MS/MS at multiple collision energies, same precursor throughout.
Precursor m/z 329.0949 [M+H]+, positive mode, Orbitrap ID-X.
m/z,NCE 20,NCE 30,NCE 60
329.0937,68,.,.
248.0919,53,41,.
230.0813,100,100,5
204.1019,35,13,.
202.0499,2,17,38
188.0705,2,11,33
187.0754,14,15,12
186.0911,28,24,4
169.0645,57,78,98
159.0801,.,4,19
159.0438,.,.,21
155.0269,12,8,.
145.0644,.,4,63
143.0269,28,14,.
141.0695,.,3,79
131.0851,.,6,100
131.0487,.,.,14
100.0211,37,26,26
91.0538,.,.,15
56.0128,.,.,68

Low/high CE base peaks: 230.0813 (C13H12NO3+) / 131.0851 (C10H11+).
Question: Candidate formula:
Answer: C17H16N2O3S
Question: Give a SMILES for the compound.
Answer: O=C1OC2(CCN(C(=O)Nc3cccs3)CC2)c2ccccc21
